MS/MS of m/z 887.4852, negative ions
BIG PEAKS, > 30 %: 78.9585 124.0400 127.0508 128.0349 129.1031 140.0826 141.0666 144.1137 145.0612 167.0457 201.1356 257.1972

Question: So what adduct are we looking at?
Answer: [M-H]-
Question: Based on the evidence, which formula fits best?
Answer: C38H68N10O14
Question: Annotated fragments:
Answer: 145.0612 C5H9N2O3-; 128.0349 C5H6NO3-; 127.0508 C5H7N2O2-
Question: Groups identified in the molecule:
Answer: carboxylic acid; amide; alcohol; primary amine
Question: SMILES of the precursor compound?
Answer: CC(=O)NC(CC(C)C)C(=O)NC(CCCCN)C(=O)NC(CCCCN)C(=O)NC(C(=O)NC(CCC(=O)O)C(=O)NC(C(=O)NC(CCC(N)=O)C(=O)O)C(C)O)C(C)O
Question: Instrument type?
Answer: Orbitrap ID-X
Question: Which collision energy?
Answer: 60% (normalized)
